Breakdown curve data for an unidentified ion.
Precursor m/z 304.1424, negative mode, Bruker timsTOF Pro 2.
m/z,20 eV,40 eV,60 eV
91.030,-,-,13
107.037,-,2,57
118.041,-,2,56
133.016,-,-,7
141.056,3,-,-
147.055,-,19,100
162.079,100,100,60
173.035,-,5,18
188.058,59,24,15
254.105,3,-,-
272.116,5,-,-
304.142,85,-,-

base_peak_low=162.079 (C7H8N5-); base_peak_high=147.055 (C8H7N2O-)
Name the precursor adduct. [M-H]-
List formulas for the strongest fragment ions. 188.058 C8H6N5O-; 173.035 C9H5N2O2-; 162.079 C7H8N5-; 147.055 C8H7N2O-; 118.041 C6H4N3-
Composition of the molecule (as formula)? C14H19N5O3
Structural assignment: COC(=O)CCCCC(=O)Nc1cc(-c2nccn2C)n[nH]1
Chemical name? methyl 5-{[3-(1-methyl-1H-imidazol-2-yl)-1H-pyrazol-5-yl]carbamoyl}pentanoate
